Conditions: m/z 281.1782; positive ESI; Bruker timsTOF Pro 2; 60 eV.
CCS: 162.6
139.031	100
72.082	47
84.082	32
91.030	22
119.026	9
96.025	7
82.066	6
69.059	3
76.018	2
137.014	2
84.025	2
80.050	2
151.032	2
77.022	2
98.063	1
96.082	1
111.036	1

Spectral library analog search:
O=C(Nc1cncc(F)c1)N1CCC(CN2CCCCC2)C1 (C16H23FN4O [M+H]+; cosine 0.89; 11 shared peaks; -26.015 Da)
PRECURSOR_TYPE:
[M+H]+
Calculate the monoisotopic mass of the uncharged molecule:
280.1699
Which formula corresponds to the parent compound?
C14H21FN4O
What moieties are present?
tertiary amine, urea, pyridine, pyrrolidine, aryl fluoride
Structural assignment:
CCN(C)CC1CCN(C(=O)Nc2ccncc2F)C1
